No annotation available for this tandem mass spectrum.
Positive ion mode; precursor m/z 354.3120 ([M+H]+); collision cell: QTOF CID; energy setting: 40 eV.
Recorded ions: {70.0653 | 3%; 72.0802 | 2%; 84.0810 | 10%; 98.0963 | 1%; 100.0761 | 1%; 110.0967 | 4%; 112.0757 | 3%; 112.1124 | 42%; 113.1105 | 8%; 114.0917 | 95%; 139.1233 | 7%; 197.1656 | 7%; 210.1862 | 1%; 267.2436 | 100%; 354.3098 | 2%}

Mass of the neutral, [M+H]+ basis: 354.3120 - 1.0073 = 353.3047 Da
6 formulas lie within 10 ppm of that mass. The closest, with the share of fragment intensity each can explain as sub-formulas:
C20H39N3O2 +1.4 ppm, 96%
C16H35N9 +9.0 ppm, 23%
C25H39N -10.0 ppm, 21%
Formula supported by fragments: C20H39N3O2, +1.4 ppm, RDBE 3.
Fragment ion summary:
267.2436 C16H31N2O+, loss of morpholine (C4H9NO)
197.1656 C11H21N2O+, loss of C9H19NO
114.0917 C6H12NO+, loss of C14H28N2O
112.1124 C7H14N+, loss of C13H26N2O2
84.0810 C5H10N+, loss of C15H30N2O2; tetrahydropyridinium (piperidine type)
Substructure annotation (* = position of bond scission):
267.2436 *CCN1CCC(NCC2CCOC2C(C)(C)C)CC1
197.1656 *C1CCN(CCN2CCOCC2)CC1
114.0917 *CCN1CCOCC1
112.1124 *CCN1CCC(*)CC1
Final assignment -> N-{[(2S,3R)-2-tert-butyloxolan-3-yl]methyl}-1-[2-(morpholin-4-yl)ethyl]piperidin-4-amine, C20H39N3O2, C1(CNC2CCN(CCN3CCOCC3)CC2)CCOC1C(C)(C)C
